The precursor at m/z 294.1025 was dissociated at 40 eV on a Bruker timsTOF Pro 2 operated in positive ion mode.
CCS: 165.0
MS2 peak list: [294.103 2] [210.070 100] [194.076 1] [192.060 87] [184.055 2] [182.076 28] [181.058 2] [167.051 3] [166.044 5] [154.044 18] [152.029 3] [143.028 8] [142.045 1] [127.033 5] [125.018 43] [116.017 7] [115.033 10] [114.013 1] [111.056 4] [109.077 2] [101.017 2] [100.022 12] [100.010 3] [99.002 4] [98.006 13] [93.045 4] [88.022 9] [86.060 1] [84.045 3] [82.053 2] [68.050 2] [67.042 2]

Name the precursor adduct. [M+H]+. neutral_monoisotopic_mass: 293.0946. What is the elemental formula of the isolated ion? C12H16N5O2S+. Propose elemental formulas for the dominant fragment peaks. 210.070 C9H12N3OS+; 192.060 C9H10N3S+; 182.076 C8H12N3S+; 154.044 C6H8N3S+; 125.018 C5H5N2S+. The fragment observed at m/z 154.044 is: C6H8N3S+. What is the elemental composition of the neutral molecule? C12H15N5O2S. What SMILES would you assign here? Cc1noc(C2CC(O)CN2c2nc(C3CC3)ns2)n1.
